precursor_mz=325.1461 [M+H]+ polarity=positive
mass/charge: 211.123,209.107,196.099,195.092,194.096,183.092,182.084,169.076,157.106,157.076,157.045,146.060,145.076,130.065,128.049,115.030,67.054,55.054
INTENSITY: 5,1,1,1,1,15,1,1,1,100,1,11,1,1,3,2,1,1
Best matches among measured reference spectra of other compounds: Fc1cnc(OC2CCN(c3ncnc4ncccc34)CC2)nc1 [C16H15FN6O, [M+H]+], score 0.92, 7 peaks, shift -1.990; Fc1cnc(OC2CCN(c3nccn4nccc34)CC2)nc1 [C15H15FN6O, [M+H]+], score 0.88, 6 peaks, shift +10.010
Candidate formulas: C18H17FN4O (+0.6 ppm), C10H18F6N4O (+1.1 ppm), C15H26F2OS2 (-1.5 ppm), C8H15F3N10O (+1.8 ppm), C13H17F5N4 (+4.6 ppm); 20 CHNOPSFCl formulas within 5 ppm
Q: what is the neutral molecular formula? C18H17FN4O
Assigned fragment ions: 211.123 C14H15N2+, 183.092 C12H11N2+, 157.076 C10H9N2+, 146.060 C9H8NO+, 128.049 C9H6N+
Deduced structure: Fc1cnc(OC2CCN(c3ccc4ccccc4n3)CC2)nc1
Instrument: Orbitrap ID-X
Energy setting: NCE 60
